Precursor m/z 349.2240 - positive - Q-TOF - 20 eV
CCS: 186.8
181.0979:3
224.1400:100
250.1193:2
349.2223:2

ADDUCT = [M+H]+
FORMULA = C18H28N4O3
FRAGMENTS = 224.1400 C11H18N3O2+, 181.0979 C9H13N2O2+
SMILES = CC(C)c1cc(C(=O)N2CCN(C(=O)NC3CCCCC3)CC2)no1
